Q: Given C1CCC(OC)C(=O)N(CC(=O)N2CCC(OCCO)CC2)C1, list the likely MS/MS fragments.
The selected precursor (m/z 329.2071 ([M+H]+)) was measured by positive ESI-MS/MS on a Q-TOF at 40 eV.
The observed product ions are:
184.097 : 188
156.102 : 301
146.118 : 36
128.107 : 999
98.097 : 450
96.082 : 114
84.081 : 61
